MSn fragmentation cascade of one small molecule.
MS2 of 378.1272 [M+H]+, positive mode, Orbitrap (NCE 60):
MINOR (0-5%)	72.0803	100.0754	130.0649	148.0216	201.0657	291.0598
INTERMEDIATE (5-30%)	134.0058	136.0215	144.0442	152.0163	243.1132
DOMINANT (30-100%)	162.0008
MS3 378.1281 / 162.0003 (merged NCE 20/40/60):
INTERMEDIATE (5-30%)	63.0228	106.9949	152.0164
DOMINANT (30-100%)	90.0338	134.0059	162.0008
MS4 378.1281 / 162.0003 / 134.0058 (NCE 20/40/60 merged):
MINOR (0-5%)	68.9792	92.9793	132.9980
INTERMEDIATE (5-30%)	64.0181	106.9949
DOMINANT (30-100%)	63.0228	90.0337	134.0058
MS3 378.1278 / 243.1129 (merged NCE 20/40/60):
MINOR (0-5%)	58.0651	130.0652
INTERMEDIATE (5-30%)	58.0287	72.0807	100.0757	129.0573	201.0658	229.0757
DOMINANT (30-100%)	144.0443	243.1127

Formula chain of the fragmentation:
C21H20N3O2S+, minus C13H16N2O gives C8H4NOS+, minus CO gives C7H4NS+
C21H20N3O2S+, minus C7H5NS gives C14H15N2O2+
- Molecular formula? C21H19N3O2S
- Proposed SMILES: c12cccnc1sc(C(=O)c1cn(CC(=O)NC(C)C)c3ccccc13)c2
